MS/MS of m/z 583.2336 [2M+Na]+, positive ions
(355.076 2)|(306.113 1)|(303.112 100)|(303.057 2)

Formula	C14H17FN2O3
Instrument	Bruker timsTOF Pro 2
Collision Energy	20 eV
Ccs	219.9
